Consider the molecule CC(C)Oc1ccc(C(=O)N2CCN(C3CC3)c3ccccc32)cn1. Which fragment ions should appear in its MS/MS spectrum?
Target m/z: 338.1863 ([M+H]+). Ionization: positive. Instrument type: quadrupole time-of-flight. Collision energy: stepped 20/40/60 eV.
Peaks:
122.0243 (21), 124.0399 (6), 145.0774 (5), 173.1078 (12), 175.1235 (12), 254.1132 (7), 296.1410 (100), 338.1872 (4)
